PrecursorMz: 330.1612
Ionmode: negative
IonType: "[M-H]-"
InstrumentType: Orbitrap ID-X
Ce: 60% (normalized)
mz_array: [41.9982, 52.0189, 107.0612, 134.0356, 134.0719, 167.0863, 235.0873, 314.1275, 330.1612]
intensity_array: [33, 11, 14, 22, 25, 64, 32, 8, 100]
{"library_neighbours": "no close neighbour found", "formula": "C21H21N3O", "diagnostic_ions": "41.9982 = cyanate", "smiles": "C(=O)(Nc1c2c(nn1C)CCC2)c1ccc(Cc2ccccc2)cc1"}
